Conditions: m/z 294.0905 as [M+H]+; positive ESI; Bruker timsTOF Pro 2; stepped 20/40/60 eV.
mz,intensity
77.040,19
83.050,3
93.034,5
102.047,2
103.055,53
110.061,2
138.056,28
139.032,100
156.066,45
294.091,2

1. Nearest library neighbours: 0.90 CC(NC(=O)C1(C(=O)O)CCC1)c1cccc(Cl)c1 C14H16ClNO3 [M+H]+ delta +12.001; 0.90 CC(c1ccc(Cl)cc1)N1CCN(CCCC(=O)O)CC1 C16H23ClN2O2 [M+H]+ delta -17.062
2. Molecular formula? C15H16ClNO3
3. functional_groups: amide; alcohol; benzene ring; furan; aryl chloride
4. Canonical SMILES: Cc1cc(CO)oc1C(=O)NC(C)c1ccc(Cl)cc1
